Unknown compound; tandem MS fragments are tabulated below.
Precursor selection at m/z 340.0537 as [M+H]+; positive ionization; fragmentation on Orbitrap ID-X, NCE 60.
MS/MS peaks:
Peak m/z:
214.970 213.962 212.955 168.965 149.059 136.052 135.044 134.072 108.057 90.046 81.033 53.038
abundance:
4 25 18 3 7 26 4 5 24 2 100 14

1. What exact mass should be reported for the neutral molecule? 339.0470
2. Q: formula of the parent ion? C15H19BrNO3+
3. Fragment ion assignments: 213.962 C8H7BrO2+, 212.955 C8H6BrO2+, 149.059 C9H9O2+, 81.033 C5H5O+, 53.038 C4H5+
4. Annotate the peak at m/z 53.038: C4H5+
5. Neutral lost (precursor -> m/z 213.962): C7H12NO
6. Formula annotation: C15H18BrNO3
7. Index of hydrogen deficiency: 7
8. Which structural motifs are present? methoxy; secondary amine; benzene ring; furan; aryl bromide
9. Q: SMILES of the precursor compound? CCOc1c(CNCc2ccco2)cc(Br)cc1OC
